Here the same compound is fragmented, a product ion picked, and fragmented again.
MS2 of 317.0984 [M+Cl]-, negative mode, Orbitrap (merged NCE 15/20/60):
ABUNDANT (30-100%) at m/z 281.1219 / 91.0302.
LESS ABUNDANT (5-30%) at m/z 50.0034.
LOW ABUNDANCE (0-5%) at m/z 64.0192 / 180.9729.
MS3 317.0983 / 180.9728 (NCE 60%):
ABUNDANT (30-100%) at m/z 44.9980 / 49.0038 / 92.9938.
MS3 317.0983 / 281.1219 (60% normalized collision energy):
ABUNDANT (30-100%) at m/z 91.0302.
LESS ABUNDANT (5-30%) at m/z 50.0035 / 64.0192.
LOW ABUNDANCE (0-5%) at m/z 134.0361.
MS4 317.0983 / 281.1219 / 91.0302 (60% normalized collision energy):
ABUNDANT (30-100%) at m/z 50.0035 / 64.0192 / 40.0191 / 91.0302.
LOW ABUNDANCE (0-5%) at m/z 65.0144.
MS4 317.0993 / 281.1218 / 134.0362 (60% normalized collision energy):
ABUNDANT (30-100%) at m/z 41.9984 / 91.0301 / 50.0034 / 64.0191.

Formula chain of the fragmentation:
C13H16ClF2N4O-, minus ClH gives C13H15F2N4O-, minus C8H12F2N2O gives C5H3N2-
C13H16ClF2N4O-, minus ClH gives C13H15F2N4O-, minus C7H11F2N gives C6H4N3O-
- Anyone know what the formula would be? C13H16F2N4O
- Enter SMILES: N#Cc1ccc(C(=O)NC2CCN(CC(F)F)CC2)[nH]1
